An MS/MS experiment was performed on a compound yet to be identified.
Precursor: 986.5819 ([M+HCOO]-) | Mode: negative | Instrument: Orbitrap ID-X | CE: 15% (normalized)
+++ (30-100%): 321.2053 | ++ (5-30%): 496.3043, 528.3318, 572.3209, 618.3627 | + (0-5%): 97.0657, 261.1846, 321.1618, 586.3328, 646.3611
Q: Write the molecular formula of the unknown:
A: C53H83NO13
Q: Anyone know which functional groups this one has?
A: ester; amide; ketone; alcohol; methoxy; piperidine
Q: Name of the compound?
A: Seco Rapamycin ethyl ester
Q: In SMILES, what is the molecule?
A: CCOC(=O)C1CCCCN1C(=O)C(=O)C1(O)OC(CC(OC)C(C)=CC=CC=CC(C)CC(C)C(=O)C(OC)C(O)C(C)=CC(C)C(=O)C=CC(C)CC2CCC(O)C(OC)C2)CCC1C
